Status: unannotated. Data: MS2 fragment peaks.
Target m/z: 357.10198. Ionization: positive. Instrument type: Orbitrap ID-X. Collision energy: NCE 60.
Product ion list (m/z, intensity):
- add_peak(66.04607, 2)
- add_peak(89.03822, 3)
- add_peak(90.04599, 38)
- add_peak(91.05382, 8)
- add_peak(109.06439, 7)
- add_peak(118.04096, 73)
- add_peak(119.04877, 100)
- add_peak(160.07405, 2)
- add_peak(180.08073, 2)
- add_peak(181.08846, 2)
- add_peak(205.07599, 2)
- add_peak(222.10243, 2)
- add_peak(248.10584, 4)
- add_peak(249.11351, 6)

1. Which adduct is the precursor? [M+H]+
2. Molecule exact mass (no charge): 356.0943
3. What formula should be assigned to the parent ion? C17H17N4O3S+
4. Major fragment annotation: 249.11351 C15H13N4+; 119.04877 C8H7O+; 91.05382 C7H7+; 90.04599 C7H6+; 89.03822 C7H5+
5. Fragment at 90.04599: C7H6+
6. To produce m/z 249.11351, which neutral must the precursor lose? C2H4O3S
7. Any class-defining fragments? 91.05382 = benzyl/tropylium
8. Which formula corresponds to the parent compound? C17H16N4O3S
9. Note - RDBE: 12
10. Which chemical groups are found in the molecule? amide, benzene ring
11. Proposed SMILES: CS(=O)(=O)Cc1ccc(C(=O)Nc2cccc(-c3ncn[nH]3)c2)cc1
